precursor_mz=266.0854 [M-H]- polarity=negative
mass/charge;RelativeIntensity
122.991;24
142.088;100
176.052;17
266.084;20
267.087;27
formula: C13H17NO3S
precursor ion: C13H16NO3S-
name: 2-{1-[2-(thiophen-3-yl)acetyl]piperidin-4-yl}acetic acid
smiles: O=C(O)CC1CCN(C(=O)Cc2ccsc2)CC1
instrument: Bruker timsTOF Pro 2
collision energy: 20/40/60 eV combined
ccs: 187.7
